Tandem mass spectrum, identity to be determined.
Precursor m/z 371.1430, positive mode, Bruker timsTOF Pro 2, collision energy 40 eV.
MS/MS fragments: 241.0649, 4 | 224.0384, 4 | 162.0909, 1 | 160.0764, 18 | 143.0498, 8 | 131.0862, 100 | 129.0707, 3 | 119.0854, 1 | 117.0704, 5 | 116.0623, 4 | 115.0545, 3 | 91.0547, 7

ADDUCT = [M+H]+
NEUTRAL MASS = 370.1351
FORMULA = C20H22N2O3S
RDBE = 11
GROUPS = amide, sulfonamide, benzene ring
SMILES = Cc1cccc2c1CCC2NC(=O)c1cc2c(c(S(N)(=O)=O)c1)CCC2
